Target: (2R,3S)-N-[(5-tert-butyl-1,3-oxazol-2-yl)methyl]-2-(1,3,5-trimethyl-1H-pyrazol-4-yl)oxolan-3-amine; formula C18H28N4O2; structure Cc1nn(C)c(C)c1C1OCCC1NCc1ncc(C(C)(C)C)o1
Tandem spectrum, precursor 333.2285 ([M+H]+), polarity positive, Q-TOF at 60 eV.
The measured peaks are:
(80.0500,9) [C5H6N+]
(81.0577,6) [C5H7N+]
(94.0655,15) [C6H8N+]
(96.0818,12) [C6H10N+]
(123.0924,100) [C7H11N2+]
(147.0805,7)
(147.0922,7) [C9H11N2+]
(162.1032,10) [C9H12N3+]
